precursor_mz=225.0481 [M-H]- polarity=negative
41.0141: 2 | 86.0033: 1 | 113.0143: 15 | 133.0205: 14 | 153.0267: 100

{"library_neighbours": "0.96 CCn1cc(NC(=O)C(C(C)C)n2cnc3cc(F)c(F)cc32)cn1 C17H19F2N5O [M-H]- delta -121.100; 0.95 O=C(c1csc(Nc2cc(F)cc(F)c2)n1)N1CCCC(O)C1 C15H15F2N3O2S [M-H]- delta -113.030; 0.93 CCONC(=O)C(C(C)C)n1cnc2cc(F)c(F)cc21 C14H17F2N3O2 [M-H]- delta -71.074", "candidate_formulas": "C10H8F2N2O2 (0.0 ppm), C15H11Cl (+2.0 ppm), C7H15ClN2O2S (+4.9 ppm); 8 CHNOPSFCl formulas within 5 ppm", "formula": "C10H8F2N2O2", "fragments": "153.0267 C7H3F2N2-; 133.0205 C7H2FN2-; 113.0143 C7HN2-", "smiles": "O=C(O)CCn1cnc2cc(F)c(F)cc21", "name": "3-(5,6-difluoro-1H-1,3-benzodiazol-1-yl)propanoic acid", "instrument": "Orbitrap ID-X", "collision_energy": "60% (normalized)"}
